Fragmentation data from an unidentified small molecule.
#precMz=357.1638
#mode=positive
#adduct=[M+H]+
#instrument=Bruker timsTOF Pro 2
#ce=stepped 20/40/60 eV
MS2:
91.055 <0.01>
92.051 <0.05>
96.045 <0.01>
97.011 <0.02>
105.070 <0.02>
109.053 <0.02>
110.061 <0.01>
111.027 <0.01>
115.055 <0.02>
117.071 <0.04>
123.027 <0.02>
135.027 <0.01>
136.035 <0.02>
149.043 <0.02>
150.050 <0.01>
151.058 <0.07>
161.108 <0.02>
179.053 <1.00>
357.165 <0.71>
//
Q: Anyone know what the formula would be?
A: C20H24N2O2S
Q: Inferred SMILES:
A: CC1CCc2c(C(=O)N3CCC(OCc4ccncc4)C3)csc2C1
